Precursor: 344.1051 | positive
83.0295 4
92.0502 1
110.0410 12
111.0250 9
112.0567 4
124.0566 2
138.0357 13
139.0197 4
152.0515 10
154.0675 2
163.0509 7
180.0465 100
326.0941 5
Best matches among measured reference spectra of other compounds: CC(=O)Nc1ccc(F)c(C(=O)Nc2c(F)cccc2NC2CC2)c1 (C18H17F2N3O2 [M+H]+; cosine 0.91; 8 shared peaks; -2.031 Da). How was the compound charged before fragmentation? [M+H]+. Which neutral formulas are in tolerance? C17H20ClF2NS (+1.5 ppm), C17H14FN3O4 (+2.9 ppm), C12H20F3N3OS2 (-6.3 ppm); 80 CHNOPSFCl formulas within 10 ppm. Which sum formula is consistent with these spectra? C17H14FN3O4. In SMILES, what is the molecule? CC(=O)Nc1ccc(F)c(C(=O)Nc2ccc3c(c2)oc(=O)n3C)c1. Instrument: Bruker timsTOF Pro 2. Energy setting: 40 eV. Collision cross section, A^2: 183.8.
